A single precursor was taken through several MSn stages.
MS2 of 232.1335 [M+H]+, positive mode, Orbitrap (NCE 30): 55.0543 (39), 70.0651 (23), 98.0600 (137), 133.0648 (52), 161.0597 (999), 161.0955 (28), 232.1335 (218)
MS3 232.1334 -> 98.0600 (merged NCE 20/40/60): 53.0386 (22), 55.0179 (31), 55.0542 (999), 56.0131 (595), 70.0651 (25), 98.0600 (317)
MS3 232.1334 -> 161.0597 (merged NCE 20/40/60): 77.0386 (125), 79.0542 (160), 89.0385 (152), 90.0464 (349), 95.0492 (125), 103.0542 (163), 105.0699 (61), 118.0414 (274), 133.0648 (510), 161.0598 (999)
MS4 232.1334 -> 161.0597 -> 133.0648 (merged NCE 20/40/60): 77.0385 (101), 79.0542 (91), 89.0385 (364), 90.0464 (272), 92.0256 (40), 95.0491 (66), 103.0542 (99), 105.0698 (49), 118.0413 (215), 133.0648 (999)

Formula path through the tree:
C14H18NO2+ -(C9H10O)-> C5H8NO+
C14H18NO2+ -(C4H9N)-> C10H9O2+ -(CO)-> C9H9O+
1. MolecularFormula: C14H17NO2
2. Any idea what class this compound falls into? Phenylpropanoids and polyketides > Cinnamic acids and derivatives
3. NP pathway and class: Alkaloids > Lysine alkaloids > Piperidine alkaloids
4. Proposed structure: COc1ccc(C=CC(=O)N2CCCC2)cc1
5. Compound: Piperlotine A
6. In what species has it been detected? Piper sarmentosum, Piper lolot
